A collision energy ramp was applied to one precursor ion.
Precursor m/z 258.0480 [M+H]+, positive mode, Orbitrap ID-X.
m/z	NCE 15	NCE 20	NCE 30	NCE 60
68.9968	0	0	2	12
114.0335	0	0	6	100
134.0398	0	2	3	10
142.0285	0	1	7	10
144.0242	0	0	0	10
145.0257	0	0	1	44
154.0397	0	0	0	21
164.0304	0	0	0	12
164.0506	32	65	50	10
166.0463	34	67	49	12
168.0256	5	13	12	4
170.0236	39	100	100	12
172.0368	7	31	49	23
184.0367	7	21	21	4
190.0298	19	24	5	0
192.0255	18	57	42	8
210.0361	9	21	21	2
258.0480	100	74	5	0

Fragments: 154.0397 C9H4N3+; 145.0257 C7H4F3+
Formula: C10H6F3N3O2
Smiles: O=C(O)c1cn(-c2ccccc2C(F)(F)F)nn1
